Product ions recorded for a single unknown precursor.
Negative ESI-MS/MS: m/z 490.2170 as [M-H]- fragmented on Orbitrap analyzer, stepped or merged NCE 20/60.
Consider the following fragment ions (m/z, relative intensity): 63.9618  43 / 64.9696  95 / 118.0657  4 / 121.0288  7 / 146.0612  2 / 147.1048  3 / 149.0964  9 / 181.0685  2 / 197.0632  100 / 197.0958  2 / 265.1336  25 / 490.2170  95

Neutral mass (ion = [M-H]-): 490.2170 + 1.0073 = 491.2243 Da.
Considering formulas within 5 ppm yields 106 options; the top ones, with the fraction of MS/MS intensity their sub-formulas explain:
C28H33N3O3S 0.0 ppm, 67%
C20H34F5N3O3S +0.4 ppm, 67%
C21H38F4NO3PS -0.7 ppm, 66%
C15H32F3N9O4S -1.5 ppm, 67%
Parsimony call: C28H33N3O3S (0.0 ppm, RDBE 14) beats C20H34F5N3O3S, which covers the fragments equally but needs more heteroatom kinds.
Taking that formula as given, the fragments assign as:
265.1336 C17H17N2O-, loss of C11H15NO2S
197.0632 C10H13O2S-, loss of C18H19N3O
118.0657 C8H8N-, loss of C20H24N2O3S
64.9696 HO2S-, loss of C28H31N3O
63.9618 O2S-, loss of C28H32N3O
Structure: CC(C)(C)c1ccc(S(=O)(=O)NCc2ccc(C(=O)N3CCN(c4ccccc4)CC3)cc2)cc1 (C28H33N3O3S).
